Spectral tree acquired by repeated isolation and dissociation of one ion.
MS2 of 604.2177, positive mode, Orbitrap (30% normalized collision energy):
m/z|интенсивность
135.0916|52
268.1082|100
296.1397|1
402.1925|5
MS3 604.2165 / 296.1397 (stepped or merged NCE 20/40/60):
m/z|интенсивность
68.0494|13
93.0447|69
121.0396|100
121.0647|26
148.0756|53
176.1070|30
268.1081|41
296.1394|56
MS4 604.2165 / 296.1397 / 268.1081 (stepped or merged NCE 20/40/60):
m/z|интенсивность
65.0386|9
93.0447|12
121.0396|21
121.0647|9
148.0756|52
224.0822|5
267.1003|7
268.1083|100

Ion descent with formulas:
C32H29F3N5O4+, minus C15H11F3N2O2 gives C17H18N3O2+, minus C2H4 gives C15H14N3O2+
- Adduct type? [M+H]+
- Which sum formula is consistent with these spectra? C32H28F3N5O4
- Write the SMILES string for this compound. CCOc1ccc(-n2c(C(C)N(Cc3cccnc3)C(=O)Cc3ccc(OC(F)(F)F)cc3)nc3ncccc3c2=O)cc1
